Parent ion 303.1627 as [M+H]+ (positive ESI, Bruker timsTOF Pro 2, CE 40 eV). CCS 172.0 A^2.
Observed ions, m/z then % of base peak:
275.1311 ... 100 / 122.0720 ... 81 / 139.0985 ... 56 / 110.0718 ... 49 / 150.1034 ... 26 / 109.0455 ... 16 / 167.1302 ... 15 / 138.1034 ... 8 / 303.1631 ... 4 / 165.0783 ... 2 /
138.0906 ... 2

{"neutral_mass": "302.1543", "precursor_ion": "C16H20FN4O+", "formula": "C16H19FN4O", "groups": "amide, benzene ring, aryl fluoride", "smiles": "C(C(=O)NCc1nnc(C2CCC2)n1C)c1cccc(F)c1"}
